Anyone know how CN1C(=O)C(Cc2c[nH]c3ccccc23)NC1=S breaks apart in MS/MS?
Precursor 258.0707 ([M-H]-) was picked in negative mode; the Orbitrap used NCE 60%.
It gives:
57.9752   61
71.9909   8
112.9811   40
128.0045   100
129.0124   2
